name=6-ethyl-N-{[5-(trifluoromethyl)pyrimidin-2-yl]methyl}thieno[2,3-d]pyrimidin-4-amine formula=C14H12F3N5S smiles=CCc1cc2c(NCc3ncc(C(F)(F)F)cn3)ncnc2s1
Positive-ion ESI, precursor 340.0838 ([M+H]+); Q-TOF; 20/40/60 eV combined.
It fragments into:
# Major (>30%)
340.084
# Moderate (5-30%)
137.017 150.026 164.028 165.048 192.059 325.061
# Minor (<5%)
138.026 149.030 152.040 176.043 177.037 179.052 323.058
